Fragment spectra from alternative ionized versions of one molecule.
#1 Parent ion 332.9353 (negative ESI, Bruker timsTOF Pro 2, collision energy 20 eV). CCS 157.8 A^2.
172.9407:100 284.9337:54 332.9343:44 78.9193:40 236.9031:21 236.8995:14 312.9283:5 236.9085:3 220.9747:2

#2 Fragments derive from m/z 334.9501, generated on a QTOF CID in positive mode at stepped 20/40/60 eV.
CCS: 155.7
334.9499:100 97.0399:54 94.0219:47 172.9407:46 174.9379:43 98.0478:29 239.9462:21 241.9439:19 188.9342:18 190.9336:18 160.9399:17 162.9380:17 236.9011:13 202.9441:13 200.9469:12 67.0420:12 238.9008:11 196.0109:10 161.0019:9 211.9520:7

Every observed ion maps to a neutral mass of 333.9426 from 332.9353 as [M-H]-; 333.9428 from 334.9501 as [M+H]+.
formula: C10H8BrFN2O3S
fragments: from the [M+H]+ precursor, 236.9011 C6H3BrFO2S+; 172.9407 C6H3BrF+; 98.0478 C4H6N2O+; 97.0399 C4H5N2O+; 94.0219 C6H3F+
smiles: Cc1cc(NS(=O)(=O)c2c(F)cccc2Br)no1
